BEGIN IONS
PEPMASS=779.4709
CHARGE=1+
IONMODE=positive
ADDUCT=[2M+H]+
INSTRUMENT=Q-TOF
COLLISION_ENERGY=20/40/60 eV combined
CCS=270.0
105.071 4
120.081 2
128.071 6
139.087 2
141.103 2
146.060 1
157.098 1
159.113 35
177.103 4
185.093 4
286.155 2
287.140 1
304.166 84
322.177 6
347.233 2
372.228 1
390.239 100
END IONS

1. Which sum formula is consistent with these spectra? C21H31N3O4
2. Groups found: amide, alcohol, urea, benzene ring, pyrrolidine
3. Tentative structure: CNC(=O)CC1CN(C(=O)NCc2cccc(COC3CCCC3)c2)CC1O
